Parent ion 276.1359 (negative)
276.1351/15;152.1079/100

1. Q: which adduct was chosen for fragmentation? [M-H]-
2. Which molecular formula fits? C14H19N3O3
3. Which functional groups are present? carboxylic acid; amide; pyrazole
4. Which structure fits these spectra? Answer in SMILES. O=C(O)Cn1ccc(NC(=O)CC2CC3CCC2C3)n1
5. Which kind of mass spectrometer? Bruker timsTOF Pro 2
6. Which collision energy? 20/40/60 eV combined
7. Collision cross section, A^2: 173.4
